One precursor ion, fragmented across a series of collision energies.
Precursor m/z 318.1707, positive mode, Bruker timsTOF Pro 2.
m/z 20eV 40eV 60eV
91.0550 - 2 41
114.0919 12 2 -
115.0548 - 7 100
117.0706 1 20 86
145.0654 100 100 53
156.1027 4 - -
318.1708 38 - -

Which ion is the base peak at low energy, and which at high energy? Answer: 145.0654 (C10H9O+) and 115.0548 (C9H7+), respectively.
1. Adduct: [M+H]+
2. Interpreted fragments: 145.0654 C10H9O+, 117.0706 C9H9+, 115.0548 C9H7+, 114.0919 C6H12NO+, 91.0550 C7H7+
3. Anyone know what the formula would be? C18H23NO4
4. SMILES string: c1(C(=O)N(CCC(=O)O)CC2CCCO2)ccc2c(c1)CCC2
